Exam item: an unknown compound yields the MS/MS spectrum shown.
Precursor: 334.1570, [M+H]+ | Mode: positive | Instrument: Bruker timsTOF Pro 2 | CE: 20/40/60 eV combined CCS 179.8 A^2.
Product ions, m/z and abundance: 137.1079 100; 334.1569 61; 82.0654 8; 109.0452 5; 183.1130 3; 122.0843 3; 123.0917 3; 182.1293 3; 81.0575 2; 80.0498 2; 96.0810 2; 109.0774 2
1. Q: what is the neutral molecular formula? C17H20FN3O3
2. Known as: 2-(2-fluorophenyl)-2-[2-(1,3,5-trimethyl-1H-pyrazol-4-yl)propanamido]acetic acid
3. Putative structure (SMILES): Cc1nn(C)c(C)c1C(C)C(=O)NC(C(=O)O)c1ccccc1F
